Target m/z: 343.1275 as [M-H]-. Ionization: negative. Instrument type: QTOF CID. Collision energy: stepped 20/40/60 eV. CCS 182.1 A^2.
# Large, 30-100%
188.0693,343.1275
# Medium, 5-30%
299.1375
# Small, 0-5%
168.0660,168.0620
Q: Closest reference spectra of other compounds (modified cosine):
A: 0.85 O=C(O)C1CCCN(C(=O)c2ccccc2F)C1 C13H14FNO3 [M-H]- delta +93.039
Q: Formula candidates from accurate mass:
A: C16H19F3N2O3 (0.0 ppm), C22H20N2S (+0.2 ppm), C11H25N2O8P (-0.2 ppm), C12H25ClN2O7 (-0.7 ppm); 72 CHNOPSFCl formulas within 10 ppm
Q: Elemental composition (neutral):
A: C16H19F3N2O3
Q: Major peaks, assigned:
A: 299.1375 C15H18F3N2O-; 188.0693 C9H9F3N-; 168.0660 C8H10NO3-
Q: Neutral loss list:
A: CO2 (carbon dioxide) to 299.1375
Q: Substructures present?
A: carboxylic acid, amide, pyridine, piperidine, trifluoromethyl
Q: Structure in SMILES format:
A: CC(C)(C(=O)N1CCCC(C(=O)O)C1)c1cccc(C(F)(F)F)n1
Q: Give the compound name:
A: 1-{2-methyl-2-[6-(trifluoromethyl)pyridin-2-yl]propanoyl}piperidine-3-carboxylic acid
